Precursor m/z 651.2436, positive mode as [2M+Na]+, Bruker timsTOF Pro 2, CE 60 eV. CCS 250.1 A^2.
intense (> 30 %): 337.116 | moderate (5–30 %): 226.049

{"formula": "C17H18N2O4", "smiles": "Cc1ccc(-c2ocnc2C(=O)N2CCCC(C(=O)O)C2)cc1"}
